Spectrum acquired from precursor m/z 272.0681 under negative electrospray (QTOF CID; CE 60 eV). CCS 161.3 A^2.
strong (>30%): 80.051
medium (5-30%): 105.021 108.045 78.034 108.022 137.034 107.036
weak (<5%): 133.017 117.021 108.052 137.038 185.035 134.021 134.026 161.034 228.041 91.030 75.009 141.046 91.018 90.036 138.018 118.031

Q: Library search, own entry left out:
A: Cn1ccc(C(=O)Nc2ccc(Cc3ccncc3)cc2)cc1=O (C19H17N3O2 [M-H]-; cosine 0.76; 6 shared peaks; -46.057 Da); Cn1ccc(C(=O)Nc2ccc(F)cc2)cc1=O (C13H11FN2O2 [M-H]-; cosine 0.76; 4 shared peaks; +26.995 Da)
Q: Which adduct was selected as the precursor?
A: [M-H]-
Q: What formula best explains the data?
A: C13H11N3O4
Q: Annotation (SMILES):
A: Cn1ccc(C(=O)Nc2ccc([N+](=O)[O-])cc2)cc1=O
